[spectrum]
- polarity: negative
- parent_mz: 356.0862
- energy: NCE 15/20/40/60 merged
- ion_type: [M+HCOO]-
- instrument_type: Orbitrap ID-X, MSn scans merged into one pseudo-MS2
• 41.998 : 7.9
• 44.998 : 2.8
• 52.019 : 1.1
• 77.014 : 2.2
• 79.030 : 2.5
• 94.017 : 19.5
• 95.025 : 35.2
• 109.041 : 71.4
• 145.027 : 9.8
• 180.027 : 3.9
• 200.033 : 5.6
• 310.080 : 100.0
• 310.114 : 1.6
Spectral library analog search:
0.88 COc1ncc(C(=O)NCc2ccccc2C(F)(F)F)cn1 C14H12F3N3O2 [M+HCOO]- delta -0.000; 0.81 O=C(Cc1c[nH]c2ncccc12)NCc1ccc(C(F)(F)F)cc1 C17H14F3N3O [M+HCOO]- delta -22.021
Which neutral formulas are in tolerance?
C14H12F3N3O2 (-0.5 ppm), C13H23Cl2NOS (+0.8 ppm), C12H17N5OS2 (+1.8 ppm), C7H9F4N9O (+4.4 ppm); 26 CHNOPSFCl formulas within 5 ppm
What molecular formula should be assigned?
C14H12F3N3O2
Fragmentation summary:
310.080 C14H11F3N3O2-, 109.041 C5H5N2O-, 95.025 C4H3N2O-
Please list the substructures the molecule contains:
amide; methoxy; benzene ring; pyrimidine; trifluoromethyl
Molecule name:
2-METHOXY-N-{[4-(TRIFLUOROMETHYL)PHENYL]METHYL}PYRIMIDINE-5-CARBOXAMIDE
Molecular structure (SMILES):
COc1ncc(C(=O)NCc2ccc(C(F)(F)F)cc2)cn1
